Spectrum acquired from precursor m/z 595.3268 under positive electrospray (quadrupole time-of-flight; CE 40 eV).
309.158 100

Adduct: [2M+Na]+
Neutral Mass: 286.1681
Formula: C17H22N2O2
